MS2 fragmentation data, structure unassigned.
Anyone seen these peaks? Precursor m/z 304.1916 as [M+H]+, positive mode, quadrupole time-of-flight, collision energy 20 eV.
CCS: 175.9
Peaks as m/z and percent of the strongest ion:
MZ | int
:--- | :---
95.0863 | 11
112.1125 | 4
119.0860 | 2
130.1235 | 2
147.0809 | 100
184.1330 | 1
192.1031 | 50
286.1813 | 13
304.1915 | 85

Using [M+H]+, the arithmetic 304.1916 - 1.0073 gives 303.1843 Da for M.
My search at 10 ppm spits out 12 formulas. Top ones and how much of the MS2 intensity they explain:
C11H25N7OS +0.6 ppm, 45%
C18H25NO3 +2.9 ppm, 100%
C13H26ClN5O +5.7 ppm, 44%
Given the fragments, C18H25NO3 is the most plausible formula (+2.9 ppm; RDBE 7).
Interpreting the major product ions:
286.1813 C18H24NO2+, loss of water (H2O)
192.1031 C11H14NO2+, loss of C7H12O
147.0809 C10H11O+, loss of C8H15NO2
112.1125 C7H14N+, loss of C11H12O3
95.0863 C7H11+, loss of C11H15NO3
Candidate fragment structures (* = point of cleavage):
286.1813 *CC1CCCC(NC(=O)C2CCc3cc(C)ccc3O2)C1
192.1031 *NC(=O)C1CCc2cc(C)ccc2O1
147.0809 *C1CCc2cc(C)ccc2O1
112.1125 *CC1CCCC(N*)C1
Conclusion: N-[3-(hydroxymethyl)cyclohexyl]-6-methyl-3,4-dihydro-2H-1-benzopyran-2-carboxamide, C18H25NO3, Cc1ccc2c(c1)CCC(C(=O)NC1CCCC(CO)C1)O2.
